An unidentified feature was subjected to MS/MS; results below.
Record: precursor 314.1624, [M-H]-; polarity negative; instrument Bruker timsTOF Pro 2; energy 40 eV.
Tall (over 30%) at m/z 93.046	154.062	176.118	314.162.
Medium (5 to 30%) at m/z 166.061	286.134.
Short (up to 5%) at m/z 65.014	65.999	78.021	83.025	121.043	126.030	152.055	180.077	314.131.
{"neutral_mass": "315.1695", "formula": "C16H21N5O2", "groups": "aniline nitrogen; pyridine; pyrrolidine; pyrimidine", "smiles": "CCn1c(=O)cc(N2CCC(CNc3ccccn3)C2)[nH]c1=O"}
